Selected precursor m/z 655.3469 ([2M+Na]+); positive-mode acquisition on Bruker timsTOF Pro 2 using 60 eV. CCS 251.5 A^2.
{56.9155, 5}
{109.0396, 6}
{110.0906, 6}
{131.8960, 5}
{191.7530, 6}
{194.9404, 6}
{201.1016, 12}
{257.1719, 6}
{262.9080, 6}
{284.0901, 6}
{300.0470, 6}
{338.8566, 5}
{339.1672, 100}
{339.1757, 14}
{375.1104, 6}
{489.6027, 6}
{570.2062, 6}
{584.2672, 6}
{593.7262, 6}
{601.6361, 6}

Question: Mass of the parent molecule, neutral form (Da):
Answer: 316.1787
Question: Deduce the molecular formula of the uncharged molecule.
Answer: C18H24N2O3
Question: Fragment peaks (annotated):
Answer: 339.1672 C18H24N2NaO3+; 201.1016 C12H13N2O+; 109.0396 C5H5N2O+
Question: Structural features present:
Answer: amide, lactam, methoxy, benzene ring
Question: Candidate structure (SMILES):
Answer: COc1ccccc1C1(CNC(=O)C2CCC(=O)N2)CCCC1
